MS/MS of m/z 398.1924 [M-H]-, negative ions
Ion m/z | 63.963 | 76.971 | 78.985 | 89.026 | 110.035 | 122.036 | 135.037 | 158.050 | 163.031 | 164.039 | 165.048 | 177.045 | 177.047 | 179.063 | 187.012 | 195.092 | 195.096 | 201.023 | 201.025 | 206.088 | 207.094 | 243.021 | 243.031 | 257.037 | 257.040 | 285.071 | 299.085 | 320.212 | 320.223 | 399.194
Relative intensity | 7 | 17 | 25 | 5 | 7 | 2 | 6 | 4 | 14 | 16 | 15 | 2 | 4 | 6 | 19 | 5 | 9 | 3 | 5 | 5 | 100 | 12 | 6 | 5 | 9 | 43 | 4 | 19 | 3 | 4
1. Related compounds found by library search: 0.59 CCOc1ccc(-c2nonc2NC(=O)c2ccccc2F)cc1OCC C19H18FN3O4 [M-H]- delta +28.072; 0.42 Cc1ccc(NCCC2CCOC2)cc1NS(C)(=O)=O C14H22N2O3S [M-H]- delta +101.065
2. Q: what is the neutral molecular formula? C19H30FN3O3S
3. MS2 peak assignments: 320.212 C18H27FN3O-, 285.071 C12H14FN2O3S-, 257.040 C10H10FN2O3S-, 207.094 C11H12FN2O-, 187.012 C7H6FNO2S-, 78.985 CH3O2S-, 76.971 CHO2S-, 63.963 O2S-
4. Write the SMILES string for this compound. CC(C)N(CCN1CCCCCC1)C(=O)c1ccc(F)c(NS(C)(=O)=O)c1
5. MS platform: Bruker timsTOF Pro 2
6. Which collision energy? 60 eV
7. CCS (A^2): 198.3
